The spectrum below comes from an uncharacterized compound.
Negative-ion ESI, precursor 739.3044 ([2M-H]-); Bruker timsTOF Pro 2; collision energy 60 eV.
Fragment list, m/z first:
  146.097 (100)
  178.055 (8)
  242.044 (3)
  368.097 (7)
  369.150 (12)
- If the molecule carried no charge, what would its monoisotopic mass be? 370.1562
- Identify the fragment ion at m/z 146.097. C10H12N-
- State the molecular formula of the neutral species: C17H26N2O5S
- Functional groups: carboxylic acid; methoxy; aniline nitrogen; sulfonamide; benzene ring; piperidine
- Which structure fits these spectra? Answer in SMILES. CCC(Cc1ccc(NS(=O)(=O)N2CCC(OC)CC2)cc1)C(=O)O
